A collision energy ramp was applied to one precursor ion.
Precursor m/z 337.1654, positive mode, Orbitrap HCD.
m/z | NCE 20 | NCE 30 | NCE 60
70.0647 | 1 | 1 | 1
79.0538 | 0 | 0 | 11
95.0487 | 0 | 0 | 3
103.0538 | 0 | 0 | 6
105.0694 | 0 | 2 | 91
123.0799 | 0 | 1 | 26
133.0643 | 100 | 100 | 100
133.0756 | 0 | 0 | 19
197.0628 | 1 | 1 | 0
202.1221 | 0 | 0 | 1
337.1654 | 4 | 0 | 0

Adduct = [M+H]+
Fragments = 133.0643 C9H9O+; 105.0694 C8H9+
Formula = C19H20N4O2
Smiles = Cc1ccc(C)c(C(=O)N2CCN(c3nc4cccnc4o3)CC2)c1
Name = 1-(2,5-DIMETHYLBENZOYL)-4-{[1,3]OXAZOLO[5,4-B]PYRIDIN-2-YL}PIPERAZINE
